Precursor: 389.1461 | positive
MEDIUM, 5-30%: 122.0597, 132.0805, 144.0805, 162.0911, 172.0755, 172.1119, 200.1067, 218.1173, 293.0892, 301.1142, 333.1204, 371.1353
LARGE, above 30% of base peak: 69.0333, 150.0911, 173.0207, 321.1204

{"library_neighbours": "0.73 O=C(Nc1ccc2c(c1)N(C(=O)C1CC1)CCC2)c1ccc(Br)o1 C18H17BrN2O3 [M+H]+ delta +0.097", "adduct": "[M+H]+", "candidate_formulas": "C20H30Cl2OS (-1.6 ppm), C16H28ClF2O4P (+1.7 ppm), C21H19F3N2O2 (-2.7 ppm); 63 CHNOPSFCl formulas within 5 ppm", "formula": "C21H19F3N2O2", "smiles": "O=C(Nc1ccc2c(c1)N(C(=O)C1CC1)CCC2)c1ccc(C(F)(F)F)cc1", "instrument": "Orbitrap ID-X", "collision_energy": "NCE 45%"}
